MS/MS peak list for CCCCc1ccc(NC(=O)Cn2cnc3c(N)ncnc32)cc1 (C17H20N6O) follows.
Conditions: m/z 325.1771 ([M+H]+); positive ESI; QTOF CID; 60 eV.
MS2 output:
# >30%
119.0358; 136.0626; 148.0620
# 5-30%
79.0545; 91.0550; 94.0407; 106.0657; 118.0659; 119.0738; 121.0518; 131.0359; 162.1282
CCS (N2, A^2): 193.2
